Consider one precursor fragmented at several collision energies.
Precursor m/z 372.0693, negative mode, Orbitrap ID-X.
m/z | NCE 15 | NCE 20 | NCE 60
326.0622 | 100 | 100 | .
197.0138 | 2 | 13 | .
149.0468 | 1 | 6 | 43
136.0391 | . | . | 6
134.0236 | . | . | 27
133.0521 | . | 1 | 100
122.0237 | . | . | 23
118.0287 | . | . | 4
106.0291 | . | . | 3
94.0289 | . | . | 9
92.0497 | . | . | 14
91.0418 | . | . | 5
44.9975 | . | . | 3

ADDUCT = [M+HCOO]-
FORMULA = C13H17N3O3S2
SMILES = CCSC1=NCCN1S(=O)(=O)c1ccc(NC(C)=O)cc1
